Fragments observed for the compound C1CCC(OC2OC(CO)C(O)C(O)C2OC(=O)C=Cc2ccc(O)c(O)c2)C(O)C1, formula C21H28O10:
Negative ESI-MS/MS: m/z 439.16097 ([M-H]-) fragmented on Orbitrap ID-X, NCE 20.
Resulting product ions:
dominant, 30-100%: 439.15891 [C21H27O10-] | intermediate, 5-30%: 161.02434 [C9H5O3-] | minor, 0-5%: 179.03487 [C9H7O4-]
